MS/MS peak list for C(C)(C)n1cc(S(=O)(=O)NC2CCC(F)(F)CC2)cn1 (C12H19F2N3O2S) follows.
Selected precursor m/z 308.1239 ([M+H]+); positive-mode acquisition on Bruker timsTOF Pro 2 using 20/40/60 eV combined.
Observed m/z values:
**dominant, 30-100%** 99.061 [C6H8F+]; 148.018; 266.078 [C9H14F2N3O2S+]; 308.124 [C12H20F2N3O2S+]
**intermediate, 5-30%** 69.045 [C3H5N2+]; 77.039; 79.055 [C6H7+]; 130.991 [C3H3N2O2S+]; 226.065 [C9H12N3O2S+]; 246.071 [C9H13FN3O2S+]
Ion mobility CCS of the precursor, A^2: 176.3
